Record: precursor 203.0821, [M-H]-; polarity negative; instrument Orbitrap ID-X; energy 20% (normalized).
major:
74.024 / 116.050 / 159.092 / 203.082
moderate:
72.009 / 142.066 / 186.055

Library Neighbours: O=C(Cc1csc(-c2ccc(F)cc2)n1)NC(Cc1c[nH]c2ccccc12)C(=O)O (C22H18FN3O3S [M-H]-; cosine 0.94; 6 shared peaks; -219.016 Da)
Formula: C11H12N2O2
Precursor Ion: C11H11N2O2-
Fragments: 159.092 C10H11N2-, 116.050 C8H6N-, 74.024 C2H4NO2-
Diagnostic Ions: 74.024 = glycinate
Smiles: NC(Cc1c[nH]c2ccccc12)C(=O)O
Name: L-tryptophan
Reported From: Atractylodes lancea, Solanum lycopersicum, Caenorhabditis elegans and others
